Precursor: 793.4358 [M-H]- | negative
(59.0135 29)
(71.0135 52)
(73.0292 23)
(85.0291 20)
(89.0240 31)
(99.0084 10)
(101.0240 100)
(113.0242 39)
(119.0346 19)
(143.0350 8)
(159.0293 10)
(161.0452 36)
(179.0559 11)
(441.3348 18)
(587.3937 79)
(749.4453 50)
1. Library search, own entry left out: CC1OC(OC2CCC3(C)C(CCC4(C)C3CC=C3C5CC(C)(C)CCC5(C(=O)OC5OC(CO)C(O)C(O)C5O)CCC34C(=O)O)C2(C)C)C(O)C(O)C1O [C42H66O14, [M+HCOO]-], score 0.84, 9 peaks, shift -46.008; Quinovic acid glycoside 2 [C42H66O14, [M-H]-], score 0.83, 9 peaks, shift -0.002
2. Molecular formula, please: C42H66O14
3. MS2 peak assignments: 587.3937 C35H55O7-, 101.0240 C4H5O3-, 71.0135 C3H3O2-
4. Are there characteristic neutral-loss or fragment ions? 113.0242 = hexuronic-acid or hexose ring fragment, 59.0135 = acetate or sugar cross-ring ion
5. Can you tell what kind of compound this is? Lipids and lipid-like molecules > Prenol lipids > Terpene glycosides
6. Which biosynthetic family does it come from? Terpenoids; Triterpenoids
7. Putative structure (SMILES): CC1CCC2(C(=O)O)CCC3(C(=O)O)C(=CCC4C5(C)CCC(OC6OC(C)C(OC7OC(CO)C(O)C(O)C7O)C(O)C6O)C(C)(C)C5CCC43C)C2C1C
8. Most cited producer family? Rubiaceae
9. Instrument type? Orbitrap ID-X
10. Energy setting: NCE 30
